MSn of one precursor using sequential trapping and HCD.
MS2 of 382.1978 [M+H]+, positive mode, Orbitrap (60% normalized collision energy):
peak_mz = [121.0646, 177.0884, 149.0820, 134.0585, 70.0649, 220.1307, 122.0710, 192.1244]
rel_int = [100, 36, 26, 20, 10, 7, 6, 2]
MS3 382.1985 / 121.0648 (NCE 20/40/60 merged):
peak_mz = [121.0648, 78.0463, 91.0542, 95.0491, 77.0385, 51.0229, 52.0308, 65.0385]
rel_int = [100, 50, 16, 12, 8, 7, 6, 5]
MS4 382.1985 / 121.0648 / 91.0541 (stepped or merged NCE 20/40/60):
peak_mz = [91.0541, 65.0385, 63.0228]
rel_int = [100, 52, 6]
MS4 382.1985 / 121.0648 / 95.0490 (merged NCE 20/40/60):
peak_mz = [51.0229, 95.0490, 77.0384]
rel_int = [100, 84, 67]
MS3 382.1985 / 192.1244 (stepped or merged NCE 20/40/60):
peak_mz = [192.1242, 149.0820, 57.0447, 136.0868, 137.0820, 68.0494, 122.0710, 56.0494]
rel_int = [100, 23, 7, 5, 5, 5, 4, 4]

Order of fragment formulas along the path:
C19H24N7O2+, minus C11H15N7O gives C8H9O+, minus CH2O gives C7H7+
C19H24N7O2+, minus C11H15N7O gives C8H9O+, minus C2H2 gives C6H7O+
FORMULA	C19H23N7O2
SMILES	COc1ccc(CCC(=O)N2CCN(c3ncnc4c3nnn4C)CC2)cc1
